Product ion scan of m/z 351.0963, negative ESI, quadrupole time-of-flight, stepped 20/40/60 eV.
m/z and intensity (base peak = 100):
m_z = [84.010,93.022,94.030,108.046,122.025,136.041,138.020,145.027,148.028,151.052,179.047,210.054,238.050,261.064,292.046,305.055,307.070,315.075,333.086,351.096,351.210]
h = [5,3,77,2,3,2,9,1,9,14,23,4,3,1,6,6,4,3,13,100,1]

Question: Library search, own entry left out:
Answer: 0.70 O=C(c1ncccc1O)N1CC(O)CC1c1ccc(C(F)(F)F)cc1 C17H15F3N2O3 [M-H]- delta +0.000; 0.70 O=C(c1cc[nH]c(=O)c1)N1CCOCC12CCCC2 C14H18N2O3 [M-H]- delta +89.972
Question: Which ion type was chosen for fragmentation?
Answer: [M-H]-
Question: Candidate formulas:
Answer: C17H15F3N2O3 (+0.3 ppm), C16H20ClF3O3 (-4.9 ppm), C12H22ClN4O4P (-8.9 ppm), C11H16N10S2 (+9.9 ppm); 106 CHNOPSFCl formulas within 10 ppm
Question: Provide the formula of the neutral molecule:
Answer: C17H15F3N2O3
Question: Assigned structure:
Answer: O=C(c1cccc(=O)[nH]1)N1CC(O)CC1c1cccc(C(F)(F)F)c1
